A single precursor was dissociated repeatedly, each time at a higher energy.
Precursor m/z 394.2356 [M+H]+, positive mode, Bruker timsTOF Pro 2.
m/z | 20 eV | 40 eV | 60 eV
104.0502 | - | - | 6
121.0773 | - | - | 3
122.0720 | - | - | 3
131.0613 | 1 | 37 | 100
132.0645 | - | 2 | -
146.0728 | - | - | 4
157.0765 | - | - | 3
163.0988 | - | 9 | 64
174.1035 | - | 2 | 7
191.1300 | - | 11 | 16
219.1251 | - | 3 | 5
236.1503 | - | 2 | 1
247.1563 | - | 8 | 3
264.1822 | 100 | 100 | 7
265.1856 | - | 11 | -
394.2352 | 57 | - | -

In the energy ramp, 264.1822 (C13H22N5O+) starts as the base peak and 131.0613 (C8H7N2+) ends as it.
formula	C21H27N7O
smiles	N(Cc1ccc2[nH]cnc2c1)C1CCN(c2nc(C(=O)N(C)C)nc(C)c2C)C1
